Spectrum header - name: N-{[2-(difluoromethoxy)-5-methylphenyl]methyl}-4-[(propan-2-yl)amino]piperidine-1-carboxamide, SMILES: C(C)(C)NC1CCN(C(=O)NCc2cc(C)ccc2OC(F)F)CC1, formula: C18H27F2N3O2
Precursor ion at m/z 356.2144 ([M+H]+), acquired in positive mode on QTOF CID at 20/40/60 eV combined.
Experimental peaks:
ProductMz	Relative intensity
84.0807	586
99.0554	111
123.0606	143
127.0868	230
141.1028	114
169.1340	244
171.0621	102
356.2148	1000
Ion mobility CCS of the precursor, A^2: 176.0
